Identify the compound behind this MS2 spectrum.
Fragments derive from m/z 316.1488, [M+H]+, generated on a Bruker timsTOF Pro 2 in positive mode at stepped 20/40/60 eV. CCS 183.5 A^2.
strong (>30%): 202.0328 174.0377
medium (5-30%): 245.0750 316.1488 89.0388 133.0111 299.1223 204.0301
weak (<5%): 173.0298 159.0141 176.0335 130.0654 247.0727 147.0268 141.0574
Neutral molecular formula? C17H21N3OS
Q: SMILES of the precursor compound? Cc1nc(-c2ccc(C(=O)N3CCNC(C)(C)C3)cc2)cs1
